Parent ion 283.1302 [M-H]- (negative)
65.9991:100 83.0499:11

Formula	C13H20N2O5
Precursor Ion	C13H19N2O5-
Groups	amide, alcohol, methoxy
Smiles	COc1cc(C(=O)NC(CCO)C2CCOCC2)on1
Instrument	Bruker timsTOF Pro 2
Collision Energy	60 eV
Ccs	170.3
